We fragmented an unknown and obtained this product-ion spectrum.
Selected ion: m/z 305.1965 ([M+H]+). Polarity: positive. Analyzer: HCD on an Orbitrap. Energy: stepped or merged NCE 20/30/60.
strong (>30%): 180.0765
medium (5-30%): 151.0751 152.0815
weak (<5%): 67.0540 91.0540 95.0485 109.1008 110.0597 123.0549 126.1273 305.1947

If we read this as [M+H]+, the neutral should be 305.1965 - 1.0073 = 304.1892 Da.
7 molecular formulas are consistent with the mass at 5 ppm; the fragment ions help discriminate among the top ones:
C11H25ClN8 +0.5 ppm, 17%
C15H28O6 +2.1 ppm, 4%
C16H24N4O2 -2.3 ppm, 100%
C9H21FN10O +2.8 ppm, 21%
C9H24N10S -4.6 ppm, 81%
Peak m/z 152.0815 is consistent with C7H10N3O+, a subformula of C16H24N4O2 but not of C9H24N10S.
Selected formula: C16H24N4O2 (error -2.3 ppm, RDBE 7).
What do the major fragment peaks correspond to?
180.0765 C8H10N3O2+, loss of C8H15N
152.0815 C7H10N3O+, loss of C9H15NO
126.1273 C8H16N+, loss of C8H9N3O2
109.1008 C8H13+, loss of C8H12N4O2
ID: C(CC1=CCCCC1)NC(=O)Cn1c(N)nc(CC)cc1=O  FORMULA: C16H24N4O2
